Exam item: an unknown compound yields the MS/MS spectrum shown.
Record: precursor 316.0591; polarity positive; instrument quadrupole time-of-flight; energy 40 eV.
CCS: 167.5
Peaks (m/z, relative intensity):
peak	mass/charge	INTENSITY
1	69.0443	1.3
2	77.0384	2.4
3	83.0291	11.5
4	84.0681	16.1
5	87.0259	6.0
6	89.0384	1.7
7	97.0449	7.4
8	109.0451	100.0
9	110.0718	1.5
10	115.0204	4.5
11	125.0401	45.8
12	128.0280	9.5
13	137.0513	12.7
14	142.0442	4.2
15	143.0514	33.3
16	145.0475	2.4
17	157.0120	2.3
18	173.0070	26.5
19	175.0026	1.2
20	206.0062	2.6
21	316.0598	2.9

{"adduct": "[M+H]+", "formula": "C12H14FN3O2S2", "smiles": "Cc1ccc(S(=O)(=O)Nc2nnc(C(C)C)s2)c(F)c1"}
